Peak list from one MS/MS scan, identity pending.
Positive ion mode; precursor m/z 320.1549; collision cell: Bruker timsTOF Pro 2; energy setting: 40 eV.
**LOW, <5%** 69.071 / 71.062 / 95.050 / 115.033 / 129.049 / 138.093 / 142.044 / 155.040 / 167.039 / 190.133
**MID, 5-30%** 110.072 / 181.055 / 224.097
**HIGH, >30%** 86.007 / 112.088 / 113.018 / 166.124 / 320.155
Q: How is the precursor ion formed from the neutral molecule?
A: [M+H]+
Q: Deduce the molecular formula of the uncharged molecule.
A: C15H21N5OS
Q: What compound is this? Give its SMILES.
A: Cc1cn2nc(N3CCN(C(=O)C4CCCC4)CC3)sc2n1
Q: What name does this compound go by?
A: 1-cyclopentanecarbonyl-4-{6-methylimidazo[2,1-b][1,3,4]thiadiazol-2-yl}piperazine
